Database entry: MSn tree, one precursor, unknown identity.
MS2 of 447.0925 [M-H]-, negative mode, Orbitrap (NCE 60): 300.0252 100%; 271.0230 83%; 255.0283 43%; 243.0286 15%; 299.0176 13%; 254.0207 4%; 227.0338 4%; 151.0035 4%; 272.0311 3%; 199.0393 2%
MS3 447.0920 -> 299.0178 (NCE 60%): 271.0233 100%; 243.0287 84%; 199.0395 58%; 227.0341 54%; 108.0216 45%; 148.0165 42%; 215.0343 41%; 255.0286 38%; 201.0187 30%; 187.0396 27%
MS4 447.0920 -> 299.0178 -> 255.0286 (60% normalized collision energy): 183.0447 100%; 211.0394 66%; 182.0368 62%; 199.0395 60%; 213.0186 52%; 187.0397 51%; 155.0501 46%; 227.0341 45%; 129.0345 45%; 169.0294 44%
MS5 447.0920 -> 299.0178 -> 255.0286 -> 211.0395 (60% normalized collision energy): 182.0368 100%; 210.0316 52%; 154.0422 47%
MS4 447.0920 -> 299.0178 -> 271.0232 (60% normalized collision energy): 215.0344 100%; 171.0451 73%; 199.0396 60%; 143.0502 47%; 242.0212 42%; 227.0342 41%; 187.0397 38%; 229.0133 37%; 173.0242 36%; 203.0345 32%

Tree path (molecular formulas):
C21H19O11- -(C6H12O4)-> C15H7O7- -(CO2)-> C14H7O5- -(CO2)-> C13H7O3-
C21H19O11- -(C6H12O4)-> C15H7O7- -(CO)-> C14H7O6-
1. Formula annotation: C21H20O11
2. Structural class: Phenylpropanoids and polyketides > Flavonoids > Flavonoid glycosides
3. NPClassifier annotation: Shikimates and Phenylpropanoids; Flavonoids
4. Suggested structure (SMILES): COc1c(-c2ccc(O)c(OC3OCC(O)C(O)C3O)c2)oc2cc(O)cc(O)c2c1=O
5. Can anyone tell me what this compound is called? Quercetin 3-methyl ether 3'-xyloside
